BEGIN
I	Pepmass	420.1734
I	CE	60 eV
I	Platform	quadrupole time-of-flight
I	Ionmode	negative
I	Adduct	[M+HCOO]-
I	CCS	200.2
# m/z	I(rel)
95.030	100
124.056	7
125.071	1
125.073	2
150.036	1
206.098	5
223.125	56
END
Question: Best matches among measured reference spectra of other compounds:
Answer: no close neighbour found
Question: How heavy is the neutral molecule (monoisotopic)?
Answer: 375.1758
Question: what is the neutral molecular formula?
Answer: C20H23F2N3O2
Question: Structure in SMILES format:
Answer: CCCC(NC(=O)NCc1ccc(F)cc1)C(=O)NCc1ccc(F)cc1
